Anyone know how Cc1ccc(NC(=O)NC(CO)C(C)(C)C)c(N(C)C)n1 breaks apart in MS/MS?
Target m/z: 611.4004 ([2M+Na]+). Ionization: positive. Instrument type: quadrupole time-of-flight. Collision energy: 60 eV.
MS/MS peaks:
140.105   100 "C6H15NNaO+"
166.085   11 "C7H13NNaO2+"
172.085   7 "C8H11N3Na+"
174.101   29 "C8H13N3Na+"
200.082   4 "C11H10N3O+"
Ion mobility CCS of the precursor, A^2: 255.2
